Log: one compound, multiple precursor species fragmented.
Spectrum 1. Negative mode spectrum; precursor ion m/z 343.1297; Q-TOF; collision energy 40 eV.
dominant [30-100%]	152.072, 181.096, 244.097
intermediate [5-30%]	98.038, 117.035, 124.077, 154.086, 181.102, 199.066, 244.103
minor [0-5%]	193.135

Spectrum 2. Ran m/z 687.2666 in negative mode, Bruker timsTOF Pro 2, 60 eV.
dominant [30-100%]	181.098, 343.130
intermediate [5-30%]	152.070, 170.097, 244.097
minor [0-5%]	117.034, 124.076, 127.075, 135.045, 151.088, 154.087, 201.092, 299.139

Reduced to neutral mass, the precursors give 344.1370 from 343.1297 as [M-H]-; 344.1369 from 687.2666 as [2M-H]-.
Question: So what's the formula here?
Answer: C18H20N2O5
Question: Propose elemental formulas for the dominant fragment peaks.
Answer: from the [M-H]- precursor, 244.097 C14H14NO3-; 154.086 C8H12NO2-; 152.072 C8H10NO2-; 124.077 C7H10NO-; 117.035 C8H5O-
Question: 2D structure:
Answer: Cc1cc(C2(NC(=O)Cc3ccc(C(=O)O)cc3)CCOCC2)on1
Question: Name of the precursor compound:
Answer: 4-({[4-(3-methyl-1,2-oxazol-5-yl)oxan-4-yl]carbamoyl}methyl)benzoic acid
